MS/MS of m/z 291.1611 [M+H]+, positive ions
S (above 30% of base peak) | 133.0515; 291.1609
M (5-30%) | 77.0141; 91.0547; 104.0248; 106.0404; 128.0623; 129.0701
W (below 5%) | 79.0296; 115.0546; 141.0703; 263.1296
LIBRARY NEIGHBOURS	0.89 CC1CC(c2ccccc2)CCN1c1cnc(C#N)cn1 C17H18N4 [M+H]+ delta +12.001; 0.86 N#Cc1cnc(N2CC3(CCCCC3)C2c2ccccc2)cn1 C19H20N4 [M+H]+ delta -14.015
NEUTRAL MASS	290.1531
FORMULA	C18H18N4
PRECURSOR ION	C18H19N4+
FRAGMENTS	133.0515 C6H5N4+; 129.0701 C10H9+; 128.0623 C10H8+; 106.0404 C5H4N3+; 104.0248 C5H2N3+; 91.0547 C7H7+; 79.0296 C4H3N2+; 77.0141 C4HN2+
DIAGNOSTIC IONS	91.0547 = benzyl/tropylium
RDBE	12
SMILES	N#Cc1cncc(N2CC(c3ccccc3)C3(CCC3)C2)n1
NAME	6-{8-phenyl-6-azaspiro[3.4]octan-6-yl}pyrazine-2-carbonitrile
INSTRUMENT	Bruker timsTOF Pro 2
COLLISION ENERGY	stepped 20/40/60 eV
CCS	175.7
